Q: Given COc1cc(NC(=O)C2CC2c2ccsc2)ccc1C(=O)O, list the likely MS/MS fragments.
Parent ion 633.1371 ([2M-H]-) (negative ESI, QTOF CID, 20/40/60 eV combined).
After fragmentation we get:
1) (122.060,25) C7H8NO-
2) (123.028,30) C7H7S-
3) (272.075,281) C15H14NO2S-
4) (316.064,999) C16H14NO4S-
